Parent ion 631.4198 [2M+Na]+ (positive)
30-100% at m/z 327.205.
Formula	C18H28N2O2
Fragments	327.205 C18H28N2NaO2+
Instrument	Bruker timsTOF Pro 2
Collision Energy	20 eV
Ccs	248.7
